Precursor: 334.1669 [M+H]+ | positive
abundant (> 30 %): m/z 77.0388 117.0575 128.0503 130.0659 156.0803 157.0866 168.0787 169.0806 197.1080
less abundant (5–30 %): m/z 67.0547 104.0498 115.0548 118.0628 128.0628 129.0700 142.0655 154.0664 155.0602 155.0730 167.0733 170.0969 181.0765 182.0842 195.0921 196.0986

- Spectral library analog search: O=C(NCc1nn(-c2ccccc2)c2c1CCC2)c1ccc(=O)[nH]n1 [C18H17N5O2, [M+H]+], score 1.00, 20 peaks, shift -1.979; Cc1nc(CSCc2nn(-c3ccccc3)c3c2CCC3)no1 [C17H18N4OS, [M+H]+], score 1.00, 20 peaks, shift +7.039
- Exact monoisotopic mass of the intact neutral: 333.1590
- Chemical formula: C19H19N5O
- Write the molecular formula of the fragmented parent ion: C19H20N5O+
- Characteristic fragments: 77.0388 = phenyl
- Which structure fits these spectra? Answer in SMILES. C1Cc2c(CNC(=O)c3cc(C)ncn3)nn(-c3ccccc3)c2C1
- MS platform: Bruker timsTOF Pro 2
- CE: 60 eV
- CCS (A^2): 184.8
